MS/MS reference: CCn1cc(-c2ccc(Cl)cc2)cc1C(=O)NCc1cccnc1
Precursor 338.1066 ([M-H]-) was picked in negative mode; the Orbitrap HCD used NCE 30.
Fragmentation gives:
310.074:100[C17H13ClN3O-] 176.026:90 338.105:18[C19H17ClN3O-] 103.030:15 133.040:12[C7H5N2O-]
